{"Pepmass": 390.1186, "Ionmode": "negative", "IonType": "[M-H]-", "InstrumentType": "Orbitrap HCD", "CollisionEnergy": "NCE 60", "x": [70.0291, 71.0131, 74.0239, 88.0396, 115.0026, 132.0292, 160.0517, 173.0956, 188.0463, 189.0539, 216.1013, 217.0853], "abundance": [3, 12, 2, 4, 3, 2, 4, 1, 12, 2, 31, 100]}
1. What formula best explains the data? C19H21NO8
2. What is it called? EiM07-16913
3. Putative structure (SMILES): CCCc1cc(=O)oc2c(C)c(OCC(=O)NC(CC(=O)O)C(=O)O)ccc12
